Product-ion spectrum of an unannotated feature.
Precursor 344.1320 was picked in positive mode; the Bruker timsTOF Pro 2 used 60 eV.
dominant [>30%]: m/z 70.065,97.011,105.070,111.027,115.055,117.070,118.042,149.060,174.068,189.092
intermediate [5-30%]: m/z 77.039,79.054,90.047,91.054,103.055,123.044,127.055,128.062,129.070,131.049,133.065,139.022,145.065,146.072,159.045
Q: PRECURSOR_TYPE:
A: [M+H]+
Q: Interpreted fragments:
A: 189.092 C12H13O2+, 174.068 C11H10O2+, 149.060 C9H9O2+, 118.042 C8H6O+, 117.070 C9H9+, 115.055 C9H7+, 97.011 C5H5S+, 70.065 C4H8N+
Q: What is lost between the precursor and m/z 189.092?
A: C7H9NOS
Q: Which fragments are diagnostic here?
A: 91.054 = benzyl/tropylium, 70.065 = pyrrolinium (proline/pyrrolidine immonium)
Q: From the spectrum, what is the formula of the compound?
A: C19H21NO3S
Q: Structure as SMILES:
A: O=C(CCc1ccsc1)N1CCCC1c1cccc2c1OCCO2
Q: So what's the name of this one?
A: 1-[2-(2,3-dihydro-1,4-benzodioxin-5-yl)pyrrolidin-1-yl]-3-(thiophen-3-yl)propan-1-one
